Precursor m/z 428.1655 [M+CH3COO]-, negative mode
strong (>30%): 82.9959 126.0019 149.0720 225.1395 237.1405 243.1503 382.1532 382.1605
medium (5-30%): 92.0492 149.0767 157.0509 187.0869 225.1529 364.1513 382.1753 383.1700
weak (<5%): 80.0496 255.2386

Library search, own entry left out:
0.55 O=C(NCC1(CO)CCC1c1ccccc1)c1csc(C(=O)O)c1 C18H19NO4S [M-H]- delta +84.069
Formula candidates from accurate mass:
C17H24FN3O3S (-1.6 ppm), C15H23F4N3OS (+5.0 ppm), C14H25ClF5NO2 (+6.1 ppm), C14H28ClN3O4S (+7.4 ppm); 77 CHNOPSFCl formulas within 10 ppm
Elemental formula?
C17H24FN3O3S
Can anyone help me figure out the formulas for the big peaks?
243.1503 C15H19N2O-, 237.1405 C13H18FN2O-, 225.1395 C15H17N2-, 149.0767 C10H10F-, 149.0720 C8H9N2O-
Ring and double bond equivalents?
7
Translate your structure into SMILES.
CS(=O)(=O)N1CCN(C(=O)CN2CCCC2c2ccc(F)cc2)CC1
Instrument:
Bruker timsTOF Pro 2
Which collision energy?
40 eV
CCS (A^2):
200.4
